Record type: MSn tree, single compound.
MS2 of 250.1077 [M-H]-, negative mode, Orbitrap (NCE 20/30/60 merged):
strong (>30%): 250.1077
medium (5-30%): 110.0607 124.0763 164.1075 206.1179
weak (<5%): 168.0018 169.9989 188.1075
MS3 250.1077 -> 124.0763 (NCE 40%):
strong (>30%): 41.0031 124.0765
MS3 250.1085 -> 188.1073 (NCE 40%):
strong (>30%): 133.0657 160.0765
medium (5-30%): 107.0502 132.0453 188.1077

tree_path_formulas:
C13H16NO4- -(C6H6O3)-> C7H10NO-
C13H16NO4- -(CH2O3)-> C12H14NO-
Write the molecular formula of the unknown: C13H17NO4. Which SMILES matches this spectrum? Cc1cc(C)c(C(=O)N2CCCCC2C(=O)O)o1.
